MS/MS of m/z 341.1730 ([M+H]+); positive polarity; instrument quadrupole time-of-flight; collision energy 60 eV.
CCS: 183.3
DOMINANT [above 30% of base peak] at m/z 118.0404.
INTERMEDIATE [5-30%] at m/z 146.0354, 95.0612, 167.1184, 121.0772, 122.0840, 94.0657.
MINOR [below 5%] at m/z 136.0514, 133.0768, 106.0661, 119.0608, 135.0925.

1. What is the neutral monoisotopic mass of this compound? 340.1648
2. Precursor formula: C17H21N6O2+
3. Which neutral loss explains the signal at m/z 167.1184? C8H6N4O
4. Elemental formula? C17H20N6O2
5. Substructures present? amide; pyridine; imidazole; pyrazole
6. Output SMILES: Cn1nccc1C1OCCCC1CNC(=O)c1ccc2nc[nH]c2n1
7. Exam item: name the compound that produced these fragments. N-{[(2R,3S)-2-(1-methyl-1H-pyrazol-5-yl)oxan-3-yl]methyl}-3H-imidazo[4,5-b]pyridine-5-carboxamide
